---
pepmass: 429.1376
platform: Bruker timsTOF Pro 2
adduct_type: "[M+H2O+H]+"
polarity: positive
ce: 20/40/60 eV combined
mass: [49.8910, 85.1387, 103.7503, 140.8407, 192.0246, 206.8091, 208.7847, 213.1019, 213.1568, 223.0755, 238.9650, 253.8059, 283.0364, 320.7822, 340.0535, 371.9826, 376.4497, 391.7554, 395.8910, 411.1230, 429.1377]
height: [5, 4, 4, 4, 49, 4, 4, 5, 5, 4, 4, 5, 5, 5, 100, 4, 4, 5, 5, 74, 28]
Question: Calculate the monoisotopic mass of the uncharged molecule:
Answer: 410.1179
Question: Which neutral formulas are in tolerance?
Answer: C18H23ClN4O3S (+4.4 ppm), C20H24Cl2N2O3 (+8.2 ppm), C15H23FN2O8S (+9.4 ppm); 213 CHNOPSFCl formulas within 10 ppm
Question: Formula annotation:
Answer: C18H23ClN4O3S
Question: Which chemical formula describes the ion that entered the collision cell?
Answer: C18H26ClN4O4S+
Question: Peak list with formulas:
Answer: 411.1230 C18H24ClN4O3S+, 340.0535 C14H15ClN3O3S+, 213.1019 C13H13N2O+
Question: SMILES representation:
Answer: O=S(=O)(N1CCCC1)N1CCN(Cc2cc(-c3ccc(Cl)cc3)no2)CC1
